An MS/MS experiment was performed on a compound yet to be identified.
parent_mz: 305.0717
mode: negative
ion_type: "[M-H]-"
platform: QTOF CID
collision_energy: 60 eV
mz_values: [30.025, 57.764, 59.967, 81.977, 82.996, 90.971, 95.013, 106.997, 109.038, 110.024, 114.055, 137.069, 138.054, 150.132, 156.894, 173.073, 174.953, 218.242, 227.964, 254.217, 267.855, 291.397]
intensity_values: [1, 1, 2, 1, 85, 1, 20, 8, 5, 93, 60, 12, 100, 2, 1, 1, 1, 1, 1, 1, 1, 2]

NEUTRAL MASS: 306.0787
PRECURSOR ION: C13H13N4O3S-
FORMULA: C13H14N4O3S
GROUPS: carboxylic acid, amide, pyrrolidine, thiophene
SMILES: O=C(O)C1CCCN1C(=O)c1cn(Cc2cccs2)nn1
NAME: (2R)-1-{1-[(thiophen-2-yl)methyl]-1H-1,2,3-triazole-4-carbonyl}pyrrolidine-2-carboxylic acid
